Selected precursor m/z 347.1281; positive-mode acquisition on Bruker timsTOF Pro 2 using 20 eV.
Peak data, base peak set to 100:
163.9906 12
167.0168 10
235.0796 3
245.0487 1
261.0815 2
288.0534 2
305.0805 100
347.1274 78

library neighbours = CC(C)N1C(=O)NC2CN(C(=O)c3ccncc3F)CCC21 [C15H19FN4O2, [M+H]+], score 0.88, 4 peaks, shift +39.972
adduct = [M+H]+
neutral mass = 346.1197
formula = C17H19ClN4O2
fragments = 305.0805 C14H14ClN4O2+, 163.9906 C8H3ClNO+
smiles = CC(C)N1C(=O)NC2CN(C(=O)c3cc(C#N)ccc3Cl)CCC21
